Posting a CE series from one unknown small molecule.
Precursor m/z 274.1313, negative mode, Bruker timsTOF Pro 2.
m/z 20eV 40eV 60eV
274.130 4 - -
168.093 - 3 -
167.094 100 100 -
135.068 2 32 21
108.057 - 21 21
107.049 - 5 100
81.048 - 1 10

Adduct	[M-H]-
Fragments	167.094 C7H11N4O-, 135.068 C6H7N4-, 108.057 C5H6N3-
Formula	C13H17N5O2
Smiles	COC1CN(C(=O)c2cc[nH]c2C)CC1c1c[nH]nn1
